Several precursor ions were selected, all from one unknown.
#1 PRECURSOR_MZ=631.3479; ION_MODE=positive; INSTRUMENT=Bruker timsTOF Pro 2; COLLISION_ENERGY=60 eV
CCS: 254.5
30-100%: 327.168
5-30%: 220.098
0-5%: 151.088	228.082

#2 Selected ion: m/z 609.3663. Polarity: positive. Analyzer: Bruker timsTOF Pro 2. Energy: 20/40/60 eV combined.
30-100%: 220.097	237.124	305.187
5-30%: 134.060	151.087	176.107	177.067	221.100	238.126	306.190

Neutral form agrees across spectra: 304.1793 from 631.3479 as [2M+Na]+, 304.1795 from 609.3663 as [2M+H]+.
Question: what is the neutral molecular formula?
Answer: C17H24N2O3
Question: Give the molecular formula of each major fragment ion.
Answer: from the [2M+Na]+ precursor, 327.168 C17H24N2NaO3+; 220.098 C12H14NO3+
Question: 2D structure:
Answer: CCC(OC1CCCC1)C(=O)Nc1cc(C(N)=O)ccc1C
